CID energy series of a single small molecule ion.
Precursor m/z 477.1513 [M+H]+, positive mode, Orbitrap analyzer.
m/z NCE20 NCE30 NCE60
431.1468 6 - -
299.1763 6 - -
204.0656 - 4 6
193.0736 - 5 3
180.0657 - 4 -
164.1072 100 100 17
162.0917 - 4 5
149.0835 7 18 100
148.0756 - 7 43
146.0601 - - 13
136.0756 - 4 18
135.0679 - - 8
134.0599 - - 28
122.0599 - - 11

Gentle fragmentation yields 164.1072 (C10H14NO+) as the main ion, while stronger fragmentation makes 149.0835 (C9H11NO+) the main ion.
{"fragments": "164.1072 C10H14NO+; 149.0835 C9H11NO+; 148.0756 C9H10NO+; 146.0601 C9H8NO+; 136.0756 C8H10NO+; 134.0599 C8H8NO+; 122.0599 C7H8NO+", "formula": "C22H24N2O10", "smiles": "O=C(O)CN(CC(=O)O)c1ccccc1OCCOc1ccccc1N(CC(=O)O)CC(=O)O", "name": "BAPTA"}
